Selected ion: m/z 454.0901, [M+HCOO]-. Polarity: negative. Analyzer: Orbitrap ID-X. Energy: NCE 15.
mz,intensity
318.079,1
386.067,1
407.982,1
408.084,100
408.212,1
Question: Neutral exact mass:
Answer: 409.0919
Question: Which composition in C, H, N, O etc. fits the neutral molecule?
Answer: C21H19N3O2S2
Question: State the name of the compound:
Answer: N-(6-isopropyl-5-oxo-5,6-dihydropyrido[2,3-b][1,5]benzothiazepin-9-yl)-2-(3-thienyl)acetamide
Question: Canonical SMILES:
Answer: CC(C)N1C(=O)c2cccnc2Sc2cc(NC(=O)Cc3ccsc3)ccc21
